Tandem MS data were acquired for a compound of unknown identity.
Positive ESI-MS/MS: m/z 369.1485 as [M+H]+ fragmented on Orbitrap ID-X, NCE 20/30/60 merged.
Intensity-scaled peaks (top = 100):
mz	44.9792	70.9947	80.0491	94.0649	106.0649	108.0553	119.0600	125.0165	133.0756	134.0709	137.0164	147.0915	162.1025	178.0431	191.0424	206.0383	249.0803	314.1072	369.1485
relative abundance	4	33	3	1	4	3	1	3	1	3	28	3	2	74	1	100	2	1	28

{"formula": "C18H20N6OS", "smiles": "Cc1nc(-c2cnn(C)c2)sc1C(=O)N1CCNCC1c1cccnc1"}
